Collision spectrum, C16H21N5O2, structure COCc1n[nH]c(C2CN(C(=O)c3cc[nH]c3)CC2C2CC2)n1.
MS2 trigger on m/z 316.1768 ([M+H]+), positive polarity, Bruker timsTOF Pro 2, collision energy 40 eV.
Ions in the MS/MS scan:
tall [30-100%]: 94.0290 [C5H4NO+] / 162.1033 [C9H12N3+] / 163.1236 [C10H15N2+] / 223.1560 [C11H19N4O+]
medium [5-30%]: 110.0966 [C7H12N+] / 122.0970 [C8H12N+] / 133.0770 [C8H9N2+] / 134.0800 / 191.1301 [C10H15N4+] / 194.1296 [C10H16N3O+]
short [0-5%]: 80.0496 [C5H6N+] / 95.0863 [C7H11+] / 96.0812 [C6H10N+] / 108.0815 [C7H10N+] / 114.0661 [C4H8N3O+] / 121.0765 [C7H9N2+] / 133.0629 / 134.0971 / 147.0792 / 161.1071 [C10H13N2+]
Ion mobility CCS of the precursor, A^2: 175.8
